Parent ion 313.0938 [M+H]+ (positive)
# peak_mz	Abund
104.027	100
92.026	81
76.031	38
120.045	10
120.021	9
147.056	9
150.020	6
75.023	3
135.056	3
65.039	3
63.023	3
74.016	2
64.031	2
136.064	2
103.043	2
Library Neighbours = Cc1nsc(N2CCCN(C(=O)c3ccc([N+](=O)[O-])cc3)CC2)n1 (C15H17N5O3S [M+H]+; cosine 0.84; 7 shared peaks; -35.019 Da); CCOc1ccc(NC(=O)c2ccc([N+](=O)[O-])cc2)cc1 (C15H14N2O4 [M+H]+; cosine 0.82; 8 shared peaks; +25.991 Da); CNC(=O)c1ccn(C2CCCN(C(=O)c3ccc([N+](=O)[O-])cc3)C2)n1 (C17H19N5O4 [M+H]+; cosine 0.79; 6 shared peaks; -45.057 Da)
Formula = C15H12N4O4
Groups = amide; nitro; benzene ring; furan; pyrimidine
Smiles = N(C(=O)c1ccc([N+](=O)[O-])cc1)c1ncnc2oc(C)c(C)c12
Instrument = Bruker timsTOF Pro 2
Collision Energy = 60 eV
Ccs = 171.6
